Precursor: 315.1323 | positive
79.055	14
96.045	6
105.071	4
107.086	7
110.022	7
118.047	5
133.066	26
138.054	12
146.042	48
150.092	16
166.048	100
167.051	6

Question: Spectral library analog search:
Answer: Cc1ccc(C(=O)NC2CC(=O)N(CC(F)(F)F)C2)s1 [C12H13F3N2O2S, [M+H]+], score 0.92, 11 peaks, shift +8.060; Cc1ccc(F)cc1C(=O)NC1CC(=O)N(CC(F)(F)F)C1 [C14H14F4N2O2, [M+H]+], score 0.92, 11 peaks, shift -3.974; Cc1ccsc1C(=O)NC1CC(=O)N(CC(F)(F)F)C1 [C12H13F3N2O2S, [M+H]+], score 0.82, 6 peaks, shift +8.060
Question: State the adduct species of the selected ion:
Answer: [M+H]+
Question: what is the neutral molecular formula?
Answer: C15H17F3N2O2
Question: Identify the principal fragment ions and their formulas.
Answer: 166.048 C6H7F3NO+; 138.054 C5H7F3N+; 118.047 C5H6F2N+; 110.022 C3H3F3N+
Question: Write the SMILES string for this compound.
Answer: N(C(=O)c1ccc(CC)cc1)C1CC(=O)N(CC(F)(F)F)C1
Question: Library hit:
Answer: 4-ethyl-N-[5-oxo-1-(2,2,2-trifluoroethyl)pyrrolidin-3-yl]benzamide
Question: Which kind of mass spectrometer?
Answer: Bruker timsTOF Pro 2
Question: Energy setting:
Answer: 40 eV
